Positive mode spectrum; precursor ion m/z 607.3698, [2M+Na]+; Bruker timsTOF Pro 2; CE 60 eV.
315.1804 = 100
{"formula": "C15H24N4O2"}
